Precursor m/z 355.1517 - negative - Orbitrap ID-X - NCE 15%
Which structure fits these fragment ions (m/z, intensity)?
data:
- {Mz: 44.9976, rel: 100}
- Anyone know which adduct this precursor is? [M+HCOO]-
- What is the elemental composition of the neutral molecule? C15H22N2O5
- Proposed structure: COC(=O)C1CC(O)CN1C(=O)C(c1cc(C)no1)C(C)C
